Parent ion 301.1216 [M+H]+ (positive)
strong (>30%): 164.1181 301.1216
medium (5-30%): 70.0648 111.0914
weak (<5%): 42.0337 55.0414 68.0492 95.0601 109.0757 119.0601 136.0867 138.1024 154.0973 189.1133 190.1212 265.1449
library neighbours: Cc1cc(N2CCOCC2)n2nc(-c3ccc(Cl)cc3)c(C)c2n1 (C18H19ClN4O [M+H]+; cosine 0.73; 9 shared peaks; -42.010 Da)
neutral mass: 300.1142
formula: C16H17ClN4
rdbe: 10
groups: benzene ring, pyrazole, pyrimidine, aryl chloride
smiles: Cc1cc(N(C)C)n2nc(-c3ccc(Cl)cc3)c(C)c2n1
instrument: Orbitrap ID-X
collision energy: NCE 20/45/60 merged
